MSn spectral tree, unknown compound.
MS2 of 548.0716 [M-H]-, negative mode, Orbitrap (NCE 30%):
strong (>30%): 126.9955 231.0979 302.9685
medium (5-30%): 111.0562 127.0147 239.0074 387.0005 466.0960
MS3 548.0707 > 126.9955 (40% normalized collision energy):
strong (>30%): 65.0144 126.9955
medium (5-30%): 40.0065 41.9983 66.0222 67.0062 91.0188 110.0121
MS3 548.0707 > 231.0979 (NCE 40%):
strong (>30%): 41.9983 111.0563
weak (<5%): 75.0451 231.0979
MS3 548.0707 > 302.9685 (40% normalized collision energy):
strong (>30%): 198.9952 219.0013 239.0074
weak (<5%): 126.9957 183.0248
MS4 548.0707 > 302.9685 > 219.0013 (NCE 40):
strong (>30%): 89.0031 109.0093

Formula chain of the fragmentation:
C21H21ClF2N3O8S- -(C15H17F2N3O7S)-> C6H4ClO-
- Which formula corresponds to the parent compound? C21H22ClF2N3O8S
- 2D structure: COCCOC(=O)N1CCN(S(=O)(=O)c2cc(F)c(Oc3ccc(Cl)cc3)c(F)c2)C(C(=O)NO)C1
